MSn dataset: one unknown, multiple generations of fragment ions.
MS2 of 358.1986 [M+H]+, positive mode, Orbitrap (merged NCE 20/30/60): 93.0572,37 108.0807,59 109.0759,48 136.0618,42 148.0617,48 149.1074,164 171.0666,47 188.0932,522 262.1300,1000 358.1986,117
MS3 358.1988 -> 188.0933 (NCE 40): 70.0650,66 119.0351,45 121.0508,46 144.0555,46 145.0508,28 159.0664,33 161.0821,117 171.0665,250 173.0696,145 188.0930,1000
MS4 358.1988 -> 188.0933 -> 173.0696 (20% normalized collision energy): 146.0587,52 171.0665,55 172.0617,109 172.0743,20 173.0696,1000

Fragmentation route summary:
C17H24N7O2+ -(C8H14N2O2)-> C9H10N5+ -(CH3)-> C8H7N5+
Q: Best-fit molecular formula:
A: C17H23N7O2
Q: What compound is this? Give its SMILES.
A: Cc1n[nH]c(C)c1C1CCCN1c1ncnc2c1ncn2C(CO)CO
